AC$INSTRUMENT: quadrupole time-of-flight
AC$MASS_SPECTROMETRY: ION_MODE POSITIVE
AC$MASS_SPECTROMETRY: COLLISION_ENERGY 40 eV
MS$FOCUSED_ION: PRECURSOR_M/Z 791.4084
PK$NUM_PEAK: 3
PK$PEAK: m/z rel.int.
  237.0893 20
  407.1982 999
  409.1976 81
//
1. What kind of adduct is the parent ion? [2M+Na]+
2. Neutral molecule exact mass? 384.2083
3. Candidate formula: C19H32N2O4S
4. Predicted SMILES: Cc1c(C)c(C)c(S(=O)(=O)NC(CC(C)C)C(=O)NCCO)c(C)c1C
